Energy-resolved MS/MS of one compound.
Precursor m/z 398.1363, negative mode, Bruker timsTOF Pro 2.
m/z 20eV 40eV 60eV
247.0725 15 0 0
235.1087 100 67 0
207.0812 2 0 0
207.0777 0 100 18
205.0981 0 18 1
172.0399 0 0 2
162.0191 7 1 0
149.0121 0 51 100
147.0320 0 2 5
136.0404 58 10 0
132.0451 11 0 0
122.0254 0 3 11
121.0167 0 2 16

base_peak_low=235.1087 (C12H15N2O3-); base_peak_high=149.0121 (C7H3NO3-)
ADDUCT: [M-H]-
FORMULA: C20H21N3O6
SMILES: C(C(=O)Nc1ccc2c(c1)OCCO2)N(CC)C(=O)Cc1ccccc1[N+](=O)[O-]
